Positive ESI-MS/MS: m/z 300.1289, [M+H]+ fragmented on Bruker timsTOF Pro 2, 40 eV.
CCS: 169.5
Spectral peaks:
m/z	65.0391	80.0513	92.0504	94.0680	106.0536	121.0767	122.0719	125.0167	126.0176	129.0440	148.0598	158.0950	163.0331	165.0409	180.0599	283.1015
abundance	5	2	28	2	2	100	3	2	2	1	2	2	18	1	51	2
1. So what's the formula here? C15H17N5S
2. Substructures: aniline nitrogen; pyridine; thiophene; pyrimidine
3. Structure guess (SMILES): CCc1nc(NCc2ncccc2NC)c2ccsc2n1
